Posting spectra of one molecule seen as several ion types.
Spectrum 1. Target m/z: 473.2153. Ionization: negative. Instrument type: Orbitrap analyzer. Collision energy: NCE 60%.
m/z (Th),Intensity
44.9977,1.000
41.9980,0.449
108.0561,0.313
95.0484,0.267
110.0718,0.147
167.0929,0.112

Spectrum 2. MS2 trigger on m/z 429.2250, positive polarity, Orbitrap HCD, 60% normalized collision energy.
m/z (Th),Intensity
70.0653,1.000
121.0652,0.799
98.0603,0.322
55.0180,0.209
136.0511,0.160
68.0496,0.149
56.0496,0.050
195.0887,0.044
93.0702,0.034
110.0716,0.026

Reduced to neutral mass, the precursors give 428.2171 from 473.2153 as [M+HCOO]-; 428.2177 from 429.2250 as [M+H]+.
1. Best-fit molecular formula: C21H28N6O4
2. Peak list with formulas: from the [M+H]+ precursor, 136.0511 C6H6N3O+; 121.0652 C8H9O+; 98.0603 C5H8NO+; 70.0653 C4H8N+; 55.0180 C3H3O+
3. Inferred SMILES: CNC(=O)Cn1nc(NC(=O)NC(C)c2ccc(OCC(=O)NC3CC3)cc2)cc1C
